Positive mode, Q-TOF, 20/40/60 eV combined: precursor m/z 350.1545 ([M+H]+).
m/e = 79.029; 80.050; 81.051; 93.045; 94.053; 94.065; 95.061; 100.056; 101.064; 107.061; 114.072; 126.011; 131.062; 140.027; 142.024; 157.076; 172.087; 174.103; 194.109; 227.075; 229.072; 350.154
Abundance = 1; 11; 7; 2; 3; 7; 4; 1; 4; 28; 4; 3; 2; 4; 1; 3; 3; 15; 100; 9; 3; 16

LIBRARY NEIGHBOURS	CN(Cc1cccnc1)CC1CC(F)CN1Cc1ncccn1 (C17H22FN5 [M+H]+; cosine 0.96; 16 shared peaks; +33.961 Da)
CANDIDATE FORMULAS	C17H21ClFN5 (+0.8 ppm), C22H20FNO2 (-1.7 ppm), C17H23F4NS (-4.3 ppm), C15H25FNO5P (+5.1 ppm); 58 CHNOPSFCl formulas within 10 ppm
FORMULA	C17H21ClFN5
FRAGMENTS	227.075 C11H13ClFN2+; 194.109 C10H13FN3+; 174.103 C10H12N3+; 140.027 C7H7ClN+; 107.061 C6H7N2+; 95.061 C5H7N2+; 94.065 C6H8N+; 80.050 C5H6N+
SMILES	CN(Cc1ccc(Cl)cn1)CC1CC(F)CN1Cc1ncccn1
